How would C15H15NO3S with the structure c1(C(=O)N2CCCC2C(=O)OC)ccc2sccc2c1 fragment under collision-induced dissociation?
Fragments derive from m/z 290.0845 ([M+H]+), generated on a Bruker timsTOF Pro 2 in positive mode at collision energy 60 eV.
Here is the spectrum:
DOMINANT	89.0386 133.0110 [C8H5S+]
INTERMEDIATE	161.0057 [C9H5OS+]
MINOR	135.0068
Ion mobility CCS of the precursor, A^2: 164.3
